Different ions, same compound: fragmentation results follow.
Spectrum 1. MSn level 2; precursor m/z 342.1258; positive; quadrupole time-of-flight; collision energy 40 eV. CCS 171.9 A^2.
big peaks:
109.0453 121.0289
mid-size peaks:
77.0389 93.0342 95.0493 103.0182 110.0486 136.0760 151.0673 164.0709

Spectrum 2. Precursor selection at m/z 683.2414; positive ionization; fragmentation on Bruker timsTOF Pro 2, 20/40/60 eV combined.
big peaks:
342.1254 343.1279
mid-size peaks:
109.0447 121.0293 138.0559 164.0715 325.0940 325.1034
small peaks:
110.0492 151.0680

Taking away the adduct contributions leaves 341.1185 from 342.1258 as [M+H]+, 341.1171 from 683.2414 as [2M+H]+.
formula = C18H16FN3O3
fragments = from the [2M+H]+ precursor, 342.1254 C18H17FN3O3+, 109.0447 C7H6F+
smiles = CC(Oc1ccc(C(N)=O)cc1)c1nc(Cc2ccc(F)cc2)no1
